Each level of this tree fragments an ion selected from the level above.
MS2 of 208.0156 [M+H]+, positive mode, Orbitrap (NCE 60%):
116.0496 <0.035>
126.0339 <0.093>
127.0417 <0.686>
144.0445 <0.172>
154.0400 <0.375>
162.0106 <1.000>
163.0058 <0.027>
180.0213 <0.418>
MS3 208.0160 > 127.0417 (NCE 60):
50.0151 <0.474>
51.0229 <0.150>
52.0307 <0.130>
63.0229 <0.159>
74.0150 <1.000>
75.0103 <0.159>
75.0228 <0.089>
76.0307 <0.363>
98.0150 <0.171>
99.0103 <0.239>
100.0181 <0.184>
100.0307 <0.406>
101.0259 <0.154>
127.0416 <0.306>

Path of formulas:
C10H7ClNO2+ -(CH2ClO2)-> C9H5N+
{"formula": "C10H6ClNO2", "smiles": "O=C(O)c1nc2ccccc2cc1Cl"}
